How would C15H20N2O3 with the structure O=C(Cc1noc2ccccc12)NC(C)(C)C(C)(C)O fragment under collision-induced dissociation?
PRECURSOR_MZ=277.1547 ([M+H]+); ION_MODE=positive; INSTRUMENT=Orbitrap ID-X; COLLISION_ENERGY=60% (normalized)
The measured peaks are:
30-100%	55.054,83.086,100.112,150.055,160.040
5-30%	95.049,104.050,105.034,132.045,133.029
0-5%	41.039,53.039,65.039,77.039,85.089,105.045,120.045,130.040
